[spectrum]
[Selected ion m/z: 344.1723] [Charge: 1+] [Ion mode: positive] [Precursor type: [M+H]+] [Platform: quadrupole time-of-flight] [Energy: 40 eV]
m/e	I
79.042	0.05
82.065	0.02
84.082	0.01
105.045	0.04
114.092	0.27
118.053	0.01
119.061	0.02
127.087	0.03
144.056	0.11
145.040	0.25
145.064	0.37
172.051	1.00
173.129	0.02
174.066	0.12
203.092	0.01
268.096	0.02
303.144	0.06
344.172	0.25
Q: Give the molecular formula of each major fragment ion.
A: 174.066 C9H8N3O+; 172.051 C9H6N3O+; 145.040 C8H5N2O+; 144.056 C8H6N3+; 114.092 C6H12NO+; 105.045 C6H5N2+; 79.042 C5H5N+
Q: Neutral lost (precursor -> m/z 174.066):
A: C8H14N2O2
Q: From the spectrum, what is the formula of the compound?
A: C17H21N5O3
Q: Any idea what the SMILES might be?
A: n1(-c2ccncc2)cc(C(=O)N2CCCC2(COC)C(=O)NC)cn1
